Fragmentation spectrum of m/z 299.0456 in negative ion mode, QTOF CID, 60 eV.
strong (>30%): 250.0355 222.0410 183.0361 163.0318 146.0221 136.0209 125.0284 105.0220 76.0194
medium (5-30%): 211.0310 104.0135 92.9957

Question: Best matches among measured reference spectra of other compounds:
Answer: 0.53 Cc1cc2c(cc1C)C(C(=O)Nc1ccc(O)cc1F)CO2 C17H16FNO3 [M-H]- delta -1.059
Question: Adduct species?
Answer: [M-H]-
Question: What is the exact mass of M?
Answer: 300.0522
Question: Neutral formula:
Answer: C13H8F4N2O2
Question: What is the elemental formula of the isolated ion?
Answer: C13H7F4N2O2-
Question: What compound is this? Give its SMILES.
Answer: O=C(Nc1ccc(O)cc1F)c1cccnc1C(F)(F)F
